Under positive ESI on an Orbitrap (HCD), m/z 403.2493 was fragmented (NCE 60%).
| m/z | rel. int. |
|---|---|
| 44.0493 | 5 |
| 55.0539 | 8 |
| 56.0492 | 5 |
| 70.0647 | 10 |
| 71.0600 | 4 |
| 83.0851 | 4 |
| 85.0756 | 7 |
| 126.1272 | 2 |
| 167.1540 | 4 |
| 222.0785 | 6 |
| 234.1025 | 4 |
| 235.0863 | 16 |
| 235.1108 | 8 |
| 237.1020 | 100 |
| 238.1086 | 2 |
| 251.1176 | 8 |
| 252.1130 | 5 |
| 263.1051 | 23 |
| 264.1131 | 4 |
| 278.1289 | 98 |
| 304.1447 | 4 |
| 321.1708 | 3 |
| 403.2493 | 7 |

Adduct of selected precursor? [M+H]+
Deduce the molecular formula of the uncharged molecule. C25H30N4O
Putative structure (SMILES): COc1ccc(-c2nc(N3CCN(C4CCCCC4)CC3)c3ccccc3n2)cc1
